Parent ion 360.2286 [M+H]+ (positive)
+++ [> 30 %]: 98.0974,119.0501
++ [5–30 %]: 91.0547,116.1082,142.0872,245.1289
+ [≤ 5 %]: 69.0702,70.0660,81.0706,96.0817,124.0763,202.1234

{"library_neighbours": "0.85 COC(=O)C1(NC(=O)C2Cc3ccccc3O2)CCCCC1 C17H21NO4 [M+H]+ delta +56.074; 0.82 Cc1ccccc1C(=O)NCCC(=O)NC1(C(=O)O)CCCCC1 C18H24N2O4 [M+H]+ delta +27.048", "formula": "C20H29N3O3", "name": "3-hydroxy-3-methyl-N-[1-(4-methylbenzoyl)piperidin-4-yl]piperidine-1-carboxamide", "smiles": "Cc1ccc(C(=O)N2CCC(NC(=O)N3CCCC(C)(O)C3)CC2)cc1", "instrument": "Bruker timsTOF Pro 2", "collision_energy": "40 eV", "ccs": "188.7"}
